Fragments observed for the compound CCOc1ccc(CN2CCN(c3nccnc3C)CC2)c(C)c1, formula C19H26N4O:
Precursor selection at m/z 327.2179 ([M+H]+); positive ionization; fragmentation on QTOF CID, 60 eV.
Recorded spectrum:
strong (>30%): 121.065
medium (5-30%): 77.040 91.055
weak (<5%): 93.070 103.055
Ion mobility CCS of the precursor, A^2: 183.2
